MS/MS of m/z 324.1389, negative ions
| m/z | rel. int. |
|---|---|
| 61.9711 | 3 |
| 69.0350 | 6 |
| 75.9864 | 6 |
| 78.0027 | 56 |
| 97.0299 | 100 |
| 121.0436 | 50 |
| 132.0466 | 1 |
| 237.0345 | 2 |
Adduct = [M-H]-
Candidate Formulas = C15H23N3O3S (+0.5 ppm), C20H20FNO2 (-5.0 ppm), C11H22F2N5O2P (-5.4 ppm), C7H19F4N7O3 (-7.3 ppm); 37 CHNOPSFCl formulas within 10 ppm
Formula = C15H23N3O3S
Fragments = 121.0436 C3H9N2OS-; 97.0299 C5H5O2-; 78.0027 CH4NOS-; 75.9864 CH2NOS-; 69.0350 C4H5O-
Smiles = CN(C)S(C)(=O)=NCc1ccc(NC(=O)C2(O)CCC2)cc1
Instrument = Bruker timsTOF Pro 2
Collision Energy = 40 eV
Ccs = 182.7
